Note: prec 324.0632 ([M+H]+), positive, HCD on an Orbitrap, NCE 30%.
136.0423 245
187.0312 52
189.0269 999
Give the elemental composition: C11H12F3N3O3S
RDBE: 6
Candidate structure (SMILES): O=C(Nc1ccc(C(F)(F)F)nc1)N1CCS(=O)(=O)CC1
